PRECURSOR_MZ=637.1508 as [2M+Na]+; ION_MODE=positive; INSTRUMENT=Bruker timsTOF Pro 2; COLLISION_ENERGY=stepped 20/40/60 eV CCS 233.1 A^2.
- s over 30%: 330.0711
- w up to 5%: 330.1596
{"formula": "C14H17N3OS2", "fragments": "330.0711 C14H17N3NaOS2+"}
